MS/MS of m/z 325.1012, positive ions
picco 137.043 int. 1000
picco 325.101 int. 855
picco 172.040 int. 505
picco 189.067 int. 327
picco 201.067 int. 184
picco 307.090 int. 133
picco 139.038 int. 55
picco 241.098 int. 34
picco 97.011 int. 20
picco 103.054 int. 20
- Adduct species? [M+H]+
- Neutral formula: C18H16N2O2S
- Determine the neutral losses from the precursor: H2O (water) to 307.090
- In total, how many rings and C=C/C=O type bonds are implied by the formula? 12
- Elucidated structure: O=C(c1cc2ccccc2[nH]c1=O)N1CCCC1c1ccsc1
- MS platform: Bruker timsTOF Pro 2
- CE: 20 eV
- Collision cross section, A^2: 169.6
